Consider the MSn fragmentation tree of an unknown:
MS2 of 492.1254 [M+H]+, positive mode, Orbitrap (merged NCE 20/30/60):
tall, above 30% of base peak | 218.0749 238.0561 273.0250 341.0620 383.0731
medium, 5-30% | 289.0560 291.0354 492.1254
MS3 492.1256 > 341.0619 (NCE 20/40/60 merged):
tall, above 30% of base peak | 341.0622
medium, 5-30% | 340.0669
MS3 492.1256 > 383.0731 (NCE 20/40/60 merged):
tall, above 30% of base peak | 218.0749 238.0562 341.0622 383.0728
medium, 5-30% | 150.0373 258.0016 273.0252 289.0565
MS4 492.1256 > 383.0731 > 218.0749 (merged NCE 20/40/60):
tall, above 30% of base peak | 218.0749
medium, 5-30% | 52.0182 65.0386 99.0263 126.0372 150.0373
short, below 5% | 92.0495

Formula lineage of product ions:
C25H23ClN5O2S+ -(C8H9NO2)-> C17H14ClN4S+
C25H23ClN5O2S+ -(C6H7NO)-> C19H16ClN4OS+ -(C8H4ClNO)-> C11H12N3S+
{"formula": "C25H22ClN5O2S", "class": "Organoheterocyclic compounds > Thienodiazepines", "name": "birabresib", "smiles": "c1(Cl)ccc(C2=NC(CC(=O)Nc3ccc(O)cc3)c3nnc(C)n3-c3sc(C)c(C)c32)cc1"}
